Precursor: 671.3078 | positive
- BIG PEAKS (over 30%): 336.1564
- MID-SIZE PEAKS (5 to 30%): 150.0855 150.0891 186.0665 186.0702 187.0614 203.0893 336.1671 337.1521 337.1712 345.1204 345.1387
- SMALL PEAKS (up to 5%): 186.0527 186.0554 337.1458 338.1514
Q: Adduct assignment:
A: [2M+H]+
Q: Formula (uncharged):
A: C17H17N7O
Q: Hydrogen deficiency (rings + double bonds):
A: 13
Q: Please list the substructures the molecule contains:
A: amide; benzene ring
Q: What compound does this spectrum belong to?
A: 6-(5-methyl-2-phenyl-2H-1,2,3-triazole-4-carbonyl)-5H,6H,7H,8H-pyrido[4,3-c]pyridazin-3-amine
Q: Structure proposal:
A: Cc1nn(-c2ccccc2)nc1C(=O)N1CCc2nnc(N)cc2C1
Q: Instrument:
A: Bruker timsTOF Pro 2
Q: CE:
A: 60 eV
Q: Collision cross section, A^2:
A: 275.1
